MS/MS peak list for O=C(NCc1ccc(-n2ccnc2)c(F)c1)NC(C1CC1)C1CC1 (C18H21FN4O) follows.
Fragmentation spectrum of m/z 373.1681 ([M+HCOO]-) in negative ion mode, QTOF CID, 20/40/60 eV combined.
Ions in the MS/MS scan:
strong (>30%): 161.0518 327.1641
medium (5-30%): 141.0455 190.0791
weak (<5%): 216.0584
CCS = 194.8
